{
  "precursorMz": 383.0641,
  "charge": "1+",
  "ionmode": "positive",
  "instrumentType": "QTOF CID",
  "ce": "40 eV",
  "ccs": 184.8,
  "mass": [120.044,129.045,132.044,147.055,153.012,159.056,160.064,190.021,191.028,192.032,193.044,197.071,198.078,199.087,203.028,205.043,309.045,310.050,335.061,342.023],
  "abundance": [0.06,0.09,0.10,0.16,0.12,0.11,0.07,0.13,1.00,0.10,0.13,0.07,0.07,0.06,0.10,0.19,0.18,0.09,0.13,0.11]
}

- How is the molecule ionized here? [M+H]+
- Best-fit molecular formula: C18H14N4O2S2
- Any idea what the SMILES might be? C=CCn1c(SCc2nc3ccccc3c(=O)[nH]2)nc2ccsc2c1=O
